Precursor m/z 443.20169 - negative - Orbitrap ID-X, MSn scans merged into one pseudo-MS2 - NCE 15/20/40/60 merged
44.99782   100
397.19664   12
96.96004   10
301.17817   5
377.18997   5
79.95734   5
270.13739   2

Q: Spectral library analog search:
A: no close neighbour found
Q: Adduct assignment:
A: [M+HCOO]-
Q: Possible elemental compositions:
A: C18H33F3N2S2 (-0.6 ppm), C15H32ClFN6OS (+1.0 ppm), C14H32FN6O2PS (+1.4 ppm), C18H25F3N6O (-1.8 ppm); 38 CHNOPSFCl formulas within 5 ppm
Q: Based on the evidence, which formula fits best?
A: C18H25F3N6O
Q: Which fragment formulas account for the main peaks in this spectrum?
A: 397.19664 C18H24F3N6O-, 377.18997 C18H23F2N6O-, 301.17817 C15H21N6O-
Q: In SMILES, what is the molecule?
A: CCCN(CCC)C(=O)c1cc2n(n1)C(C(F)(F)F)CC(c1cnn(C)c1)N2
